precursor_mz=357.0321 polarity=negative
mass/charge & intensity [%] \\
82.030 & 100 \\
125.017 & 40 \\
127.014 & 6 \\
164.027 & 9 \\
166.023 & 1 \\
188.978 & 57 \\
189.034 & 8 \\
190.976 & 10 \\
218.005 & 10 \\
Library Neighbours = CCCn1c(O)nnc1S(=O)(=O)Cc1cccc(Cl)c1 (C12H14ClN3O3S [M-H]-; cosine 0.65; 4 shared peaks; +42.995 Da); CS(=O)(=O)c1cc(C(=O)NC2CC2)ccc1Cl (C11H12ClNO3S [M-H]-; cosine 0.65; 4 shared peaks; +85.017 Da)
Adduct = [M-H]-
Candidate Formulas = C14H15ClN2O5S (+1.0 ppm), C14H11N6O2PS (-2.2 ppm), C13H15F4O3PS (-6.1 ppm), C12H9ClF6N4 (-7.3 ppm); 164 CHNOPSFCl formulas within 10 ppm
Formula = C14H15ClN2O5S
Fragments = 218.005 C8H9ClNO2S-; 188.978 C7H6ClO2S-; 125.017 C7H6Cl-; 82.030 C4H4NO-
Smiles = Cc1cc(CN(C)S(=O)(=O)c2cc(Cl)cc(C(=O)O)c2C)no1
Instrument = Bruker timsTOF Pro 2
Collision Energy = 40 eV
Ccs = 172.6
